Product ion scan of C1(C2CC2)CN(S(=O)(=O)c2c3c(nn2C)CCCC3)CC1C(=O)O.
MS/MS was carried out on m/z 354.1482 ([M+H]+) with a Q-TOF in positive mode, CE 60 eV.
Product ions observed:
(135.092 100)
(121.076 70)
(108.069 61)
(107.061 54)
(95.061 46)
(94.066 37)
(137.107 31)
(93.046 27)
(80.050 24)
(108.081 20)
(77.039 16)
(81.058 16)
(95.073 15)
(79.055 12)
(81.070 9)
(82.066 8)
